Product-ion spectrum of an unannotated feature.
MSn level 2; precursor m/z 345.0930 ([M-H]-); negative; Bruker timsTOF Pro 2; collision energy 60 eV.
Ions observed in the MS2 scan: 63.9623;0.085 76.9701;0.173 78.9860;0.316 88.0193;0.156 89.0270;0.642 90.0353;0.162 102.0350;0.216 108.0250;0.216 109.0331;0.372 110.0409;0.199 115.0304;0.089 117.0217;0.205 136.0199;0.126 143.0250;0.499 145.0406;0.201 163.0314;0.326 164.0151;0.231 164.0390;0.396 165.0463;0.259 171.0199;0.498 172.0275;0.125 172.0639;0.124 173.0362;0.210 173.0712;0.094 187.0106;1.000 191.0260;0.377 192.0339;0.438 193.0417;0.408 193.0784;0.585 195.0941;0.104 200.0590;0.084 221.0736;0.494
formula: C14H19FN2O5S
name: ethyl 2-[N-ethyl-1-(4-fluoro-3-methanesulfonamidophenyl)formamido]acetate
smiles: CCOC(=O)CN(CC)C(=O)c1ccc(F)c(NS(C)(=O)=O)c1
